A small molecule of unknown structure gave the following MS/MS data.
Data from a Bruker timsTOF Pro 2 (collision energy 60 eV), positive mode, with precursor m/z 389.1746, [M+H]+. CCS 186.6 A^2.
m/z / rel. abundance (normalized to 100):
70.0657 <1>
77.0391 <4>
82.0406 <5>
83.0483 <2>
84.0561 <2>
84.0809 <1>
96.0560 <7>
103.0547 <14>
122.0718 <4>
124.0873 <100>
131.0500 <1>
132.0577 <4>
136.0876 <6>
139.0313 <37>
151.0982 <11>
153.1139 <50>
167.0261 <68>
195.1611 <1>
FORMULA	C20H25ClN4O2
SMILES	CC(C)n1cnnc1C1CCCN(C(=O)Cc2cc(Cl)cc3c2OCC3)C1
